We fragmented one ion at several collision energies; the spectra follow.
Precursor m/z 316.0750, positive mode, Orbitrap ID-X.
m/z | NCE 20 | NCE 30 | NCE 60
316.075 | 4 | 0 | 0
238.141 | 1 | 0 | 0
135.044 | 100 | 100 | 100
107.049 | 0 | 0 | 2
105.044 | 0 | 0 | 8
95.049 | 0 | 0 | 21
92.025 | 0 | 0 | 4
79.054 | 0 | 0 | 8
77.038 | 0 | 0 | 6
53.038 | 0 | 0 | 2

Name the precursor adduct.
[M+H]+
Q: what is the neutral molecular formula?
C15H13N3O3S
Write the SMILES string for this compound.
COc1ccccc1C(=O)Nc1nnc(Cc2cccs2)o1
